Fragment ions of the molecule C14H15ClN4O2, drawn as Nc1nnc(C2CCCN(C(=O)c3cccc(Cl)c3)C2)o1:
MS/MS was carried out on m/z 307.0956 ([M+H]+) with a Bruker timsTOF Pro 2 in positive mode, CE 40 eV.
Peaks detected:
strong (>30%): 111.000 138.995
medium (5-30%): 152.082 235.064
